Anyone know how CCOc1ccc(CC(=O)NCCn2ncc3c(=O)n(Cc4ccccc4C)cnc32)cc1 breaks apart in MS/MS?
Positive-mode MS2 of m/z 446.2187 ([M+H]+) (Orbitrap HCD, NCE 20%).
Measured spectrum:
big peaks (> 30 %) | 206.1174 [C12H16NO2+] 284.1506 [C15H18N5O+] 446.2178 [C25H28N5O3+]
mid-size peaks (5–30 %) | 105.0696 [C8H9+] 135.0802 [C9H11O+] 241.1082 [C13H13N4O+]
small peaks (≤ 5 %) | 180.0878 [C7H10N5O+] 428.2078 [C25H26N5O2+]
